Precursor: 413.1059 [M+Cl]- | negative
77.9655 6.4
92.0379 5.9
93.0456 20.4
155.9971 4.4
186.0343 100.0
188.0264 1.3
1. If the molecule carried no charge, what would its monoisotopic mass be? 378.1362
2. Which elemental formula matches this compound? C17H22N4O4S
3. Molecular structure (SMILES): CNS(=O)(=O)c1ccc(NC(=O)NC(CCCO)c2ccccc2)nc1
4. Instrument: Bruker timsTOF Pro 2
5. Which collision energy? 40 eV
6. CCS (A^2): 201.7
